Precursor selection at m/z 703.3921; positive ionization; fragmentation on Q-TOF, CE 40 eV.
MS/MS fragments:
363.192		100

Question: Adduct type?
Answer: [2M+Na]+
Question: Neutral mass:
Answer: 340.2012
Question: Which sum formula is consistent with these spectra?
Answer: C18H24N6O
Question: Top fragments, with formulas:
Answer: 363.192 C18H24N6NaO+
